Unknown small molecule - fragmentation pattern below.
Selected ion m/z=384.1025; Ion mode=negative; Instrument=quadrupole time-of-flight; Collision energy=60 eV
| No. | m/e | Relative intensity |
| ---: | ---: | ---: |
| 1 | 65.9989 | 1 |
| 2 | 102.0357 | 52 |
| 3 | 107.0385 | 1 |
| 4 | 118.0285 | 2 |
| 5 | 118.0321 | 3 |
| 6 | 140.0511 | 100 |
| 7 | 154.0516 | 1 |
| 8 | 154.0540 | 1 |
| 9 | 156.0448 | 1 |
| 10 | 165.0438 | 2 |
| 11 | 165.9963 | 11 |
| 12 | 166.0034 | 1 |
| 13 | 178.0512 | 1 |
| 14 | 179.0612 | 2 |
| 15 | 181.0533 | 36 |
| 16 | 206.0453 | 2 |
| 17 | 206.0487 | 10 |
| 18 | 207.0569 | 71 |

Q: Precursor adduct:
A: [M-H]-
Q: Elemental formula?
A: C19H19N3O4S
Q: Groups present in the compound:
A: amide, aniline nitrogen, nitrile, sulfonamide, benzene ring, pyrrolidine
Q: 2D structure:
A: N#Cc1cccc(S(=O)(=O)Nc2cccc(OCC(=O)N3CCCC3)c2)c1
